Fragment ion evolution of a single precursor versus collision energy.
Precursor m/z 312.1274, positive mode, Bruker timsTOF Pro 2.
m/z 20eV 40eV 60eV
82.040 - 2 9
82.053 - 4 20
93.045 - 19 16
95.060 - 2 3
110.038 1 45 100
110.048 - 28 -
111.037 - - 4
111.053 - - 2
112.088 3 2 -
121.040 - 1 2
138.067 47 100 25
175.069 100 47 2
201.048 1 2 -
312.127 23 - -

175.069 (C7H9F2N2O+) rules the low-energy spectrum, and 110.038 (C6H5FN+) rules the high-energy one.
Fragmented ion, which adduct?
[M+H]+
Which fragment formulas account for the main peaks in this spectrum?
175.069 C7H9F2N2O+, 138.067 C6H8N3O+, 110.038 C6H5FN+, 93.045 C5H5N2+, 82.053 C4H6N2+
Formula:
C13H15F2N5O2
Resolved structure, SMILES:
CCn1cc(NC(=O)Nc2cccc(OCC(F)F)n2)cn1
State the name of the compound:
1-[6-(2,2-difluoroethoxy)pyridin-2-yl]-3-(1-ethyl-1H-pyrazol-4-yl)urea
